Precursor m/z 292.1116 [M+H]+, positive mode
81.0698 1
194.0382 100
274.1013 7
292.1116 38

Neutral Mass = 291.1041
Formula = C14H17N3O2S
Precursor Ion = C14H18N3O2S+
Fragments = 274.1013 C14H16N3OS+; 194.0382 C8H8N3OS+
Smiles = C1CCC(C)(O)C1n1c(=O)ccc2cnc(SC)nc21
Instrument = Orbitrap ID-X
Collision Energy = 20% (normalized)
